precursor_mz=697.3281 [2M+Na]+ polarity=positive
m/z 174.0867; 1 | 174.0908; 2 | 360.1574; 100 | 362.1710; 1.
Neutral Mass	337.1678
Formula	C21H23NO3
Fragments	360.1574 C21H23NNaO3+
Groups	amide; methoxy; benzene ring
Smiles	COc1ccc(CN(C)C(=O)C2CC23CCOc2ccccc23)cc1
Instrument	Bruker timsTOF Pro 2
Collision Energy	40 eV
Ccs	261.8
